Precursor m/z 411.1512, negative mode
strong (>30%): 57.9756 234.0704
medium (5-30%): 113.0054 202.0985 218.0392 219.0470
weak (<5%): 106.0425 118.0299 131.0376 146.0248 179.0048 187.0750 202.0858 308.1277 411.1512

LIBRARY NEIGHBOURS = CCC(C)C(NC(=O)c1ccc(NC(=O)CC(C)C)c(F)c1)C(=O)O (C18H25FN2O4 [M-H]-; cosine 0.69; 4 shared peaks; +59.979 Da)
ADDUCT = [M-H]-
FORMULA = C21H24N4O3S
PRECURSOR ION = C21H23N4O3S-
FRAGMENTS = 234.0704 C11H12N3OS-, 218.0392 C10H8N3OS-, 202.0985 C11H12N3O-, 113.0054 C3H3N3S-, 57.9756 CNS-
GROUPS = amide; methoxy; thioether; benzene ring
SMILES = CCOc1ccc(NC(=O)CSc2nnc(Cc3ccc(OC)cc3)n2C)cc1
INSTRUMENT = Orbitrap ID-X, MSn scans merged into one pseudo-MS2
COLLISION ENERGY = NCE 20/30/40/60 merged
